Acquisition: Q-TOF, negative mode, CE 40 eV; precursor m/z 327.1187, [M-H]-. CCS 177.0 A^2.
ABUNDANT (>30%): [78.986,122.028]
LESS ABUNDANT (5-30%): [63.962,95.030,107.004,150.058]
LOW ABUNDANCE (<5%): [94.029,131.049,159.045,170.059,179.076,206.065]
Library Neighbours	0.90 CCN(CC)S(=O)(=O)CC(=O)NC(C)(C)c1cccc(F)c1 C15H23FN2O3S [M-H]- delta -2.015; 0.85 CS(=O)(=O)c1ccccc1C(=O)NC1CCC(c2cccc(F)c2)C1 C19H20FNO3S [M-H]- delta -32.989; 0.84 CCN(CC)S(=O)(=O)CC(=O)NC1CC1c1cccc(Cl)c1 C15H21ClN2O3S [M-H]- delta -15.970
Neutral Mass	328.1257
Candidate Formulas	C9H21ClN6O5 (-0.7 ppm), C15H21FN2O3S (+0.9 ppm), C12H19F3N2O5 (+4.2 ppm), C10H24N4O4S2 (+6.3 ppm); 58 CHNOPSFCl formulas within 10 ppm
Formula	C15H21FN2O3S
Smiles	CCN(CC)S(=O)(=O)CC(=O)NC1CC1c1ccccc1F
